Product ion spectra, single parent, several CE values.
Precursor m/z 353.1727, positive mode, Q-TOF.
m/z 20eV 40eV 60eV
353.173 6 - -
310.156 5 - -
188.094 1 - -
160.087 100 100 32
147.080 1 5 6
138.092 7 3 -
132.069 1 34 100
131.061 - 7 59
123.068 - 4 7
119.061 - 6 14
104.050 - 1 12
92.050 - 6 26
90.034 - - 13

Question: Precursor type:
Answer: [M+H]+
Question: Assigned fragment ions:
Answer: 132.069 C8H8N2+, 131.061 C8H7N2+, 119.061 C7H7N2+, 104.050 C7H6N+, 92.050 C6H6N+, 90.034 C6H4N+
Question: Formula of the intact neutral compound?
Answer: C18H20N6O2
Question: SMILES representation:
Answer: c1(C)ccc(OC)c(NC(=O)CNc2cccc(-n3nnnc3C)c2)c1
